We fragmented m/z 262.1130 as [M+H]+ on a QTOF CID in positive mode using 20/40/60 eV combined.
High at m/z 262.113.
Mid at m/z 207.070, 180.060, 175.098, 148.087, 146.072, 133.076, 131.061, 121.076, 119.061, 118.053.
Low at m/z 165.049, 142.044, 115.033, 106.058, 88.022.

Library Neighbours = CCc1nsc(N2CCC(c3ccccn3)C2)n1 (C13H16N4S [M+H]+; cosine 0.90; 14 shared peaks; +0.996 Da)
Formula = C12H15N5S
Fragments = 146.072 C8H8N3+; 133.076 C8H9N2+; 131.061 C8H7N2+; 119.061 C7H7N2+; 118.053 C7H6N2+
Smiles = CCc1nsc(N2CCC(c3cnccn3)C2)n1
